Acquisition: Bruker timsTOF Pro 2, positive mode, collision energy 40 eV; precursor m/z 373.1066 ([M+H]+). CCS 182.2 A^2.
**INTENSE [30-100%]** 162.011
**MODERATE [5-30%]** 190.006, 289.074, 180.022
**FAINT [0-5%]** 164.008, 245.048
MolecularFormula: C18H17ClN4O3
Structure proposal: COC1CC(c2nnc(C)o2)N(C(=O)c2ccc3ccc(Cl)cc3n2)C1
Any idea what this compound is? 7-chloro-2-[(2R,4R)-4-methoxy-2-(5-methyl-1,3,4-oxadiazol-2-yl)pyrrolidine-1-carbonyl]quinoline
